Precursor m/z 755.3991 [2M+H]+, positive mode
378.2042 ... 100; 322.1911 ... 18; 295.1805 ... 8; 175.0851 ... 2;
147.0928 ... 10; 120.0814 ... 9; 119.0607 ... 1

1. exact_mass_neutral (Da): 377.1964
2. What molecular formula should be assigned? C20H23N7O
3. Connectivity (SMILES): Cc1cccc2c1N(C(=O)C1CCN(c3ccc4nnnn4n3)CC1)CCC2
4. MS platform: Bruker timsTOF Pro 2
5. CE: 20/40/60 eV combined
6. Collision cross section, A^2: 285.0
